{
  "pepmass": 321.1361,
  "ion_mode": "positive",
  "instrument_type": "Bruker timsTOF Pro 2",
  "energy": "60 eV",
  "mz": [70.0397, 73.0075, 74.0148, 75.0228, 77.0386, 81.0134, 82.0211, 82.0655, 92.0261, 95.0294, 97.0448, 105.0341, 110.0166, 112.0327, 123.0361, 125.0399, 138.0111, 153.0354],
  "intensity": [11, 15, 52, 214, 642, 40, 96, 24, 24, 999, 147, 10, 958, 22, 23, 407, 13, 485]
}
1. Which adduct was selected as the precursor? [M+H]+
2. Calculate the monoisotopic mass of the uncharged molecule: 320.1285
3. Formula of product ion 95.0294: C6H4F+
4. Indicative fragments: 77.0386 = phenyl
5. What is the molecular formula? C15H17FN4O3
6. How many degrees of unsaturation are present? 9
7. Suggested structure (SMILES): COc1cccc(C(=O)N2CCC(O)(Cn3ccnn3)C2)c1F
